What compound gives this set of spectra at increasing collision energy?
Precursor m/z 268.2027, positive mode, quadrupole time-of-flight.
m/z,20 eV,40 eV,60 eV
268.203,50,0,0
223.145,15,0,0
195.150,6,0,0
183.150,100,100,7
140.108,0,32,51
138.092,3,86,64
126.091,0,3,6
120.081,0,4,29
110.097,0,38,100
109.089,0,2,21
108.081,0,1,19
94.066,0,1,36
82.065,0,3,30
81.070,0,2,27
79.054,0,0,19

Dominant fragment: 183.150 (C10H19N2O+) at low energy, 110.097 (C7H12N+) at high energy.
adduct: [M+H]+
fragments: 223.145 C12H19N2O2+; 183.150 C10H19N2O+; 140.108 C8H14NO+; 138.092 C8H12NO+; 120.081 C8H10N+; 110.097 C7H12N+; 109.089 C7H11N+; 108.081 C7H10N+
formula: C14H25N3O2
smiles: C=CCNC(=O)C(C)N1CCC(C(=O)NCC)CC1
